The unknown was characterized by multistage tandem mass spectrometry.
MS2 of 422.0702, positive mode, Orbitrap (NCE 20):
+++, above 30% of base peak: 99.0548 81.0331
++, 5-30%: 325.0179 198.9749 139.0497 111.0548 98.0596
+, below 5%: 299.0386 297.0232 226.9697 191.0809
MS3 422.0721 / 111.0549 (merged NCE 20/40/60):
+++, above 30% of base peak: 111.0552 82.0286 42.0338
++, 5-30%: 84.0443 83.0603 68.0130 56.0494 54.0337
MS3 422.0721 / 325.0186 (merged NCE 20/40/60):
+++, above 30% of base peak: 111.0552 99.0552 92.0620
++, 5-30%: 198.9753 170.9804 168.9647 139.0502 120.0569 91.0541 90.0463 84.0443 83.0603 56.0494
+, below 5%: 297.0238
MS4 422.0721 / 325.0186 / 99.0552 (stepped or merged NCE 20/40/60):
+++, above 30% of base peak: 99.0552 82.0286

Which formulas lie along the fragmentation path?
C18H21BrN3O4+, minus C13H14BrNO3 gives C5H7N2O+
C18H21BrN3O4+, minus C5H7NO gives C13H14BrN2O3+, minus C9H7BrO2 gives C4H7N2O+
Which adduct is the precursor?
[M+H]+
Formula:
C18H20BrN3O4
What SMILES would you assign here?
CC(CC(=O)NCc1ccco1)=NNC(=O)COc1ccc(C)cc1Br
